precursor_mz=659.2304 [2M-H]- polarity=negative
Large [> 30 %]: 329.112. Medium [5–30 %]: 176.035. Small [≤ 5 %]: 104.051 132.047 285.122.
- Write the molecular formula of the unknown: C15H17F3N2O3
- SMILES: CC1(C(F)(F)F)CCN(C(=O)NCc2cccc(C(=O)O)c2)C1
- Which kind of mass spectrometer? Bruker timsTOF Pro 2
- Collision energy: 40 eV
- Collision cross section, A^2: 243.4
